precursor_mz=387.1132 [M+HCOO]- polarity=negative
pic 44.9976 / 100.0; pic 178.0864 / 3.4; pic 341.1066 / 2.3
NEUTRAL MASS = 342.1150
CANDIDATE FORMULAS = C17H18N4O2S (-0.1 ppm), C9H22N6O4S2 (+1.8 ppm), C11H20ClF5N2O2 (+4.8 ppm); 38 CHNOPSFCl formulas within 5 ppm
FORMULA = C17H18N4O2S
GROUPS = amide; benzene ring; thiophene
SMILES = CC(C)Oc1ccc(C(=O)NCc2cn(-c3ccsc3)nn2)cc1
NAME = 4-(propan-2-yloxy)-N-{[1-(thiophen-3-yl)-1H-1,2,3-triazol-4-yl]methyl}benzamide
INSTRUMENT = Orbitrap ID-X
COLLISION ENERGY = NCE 15
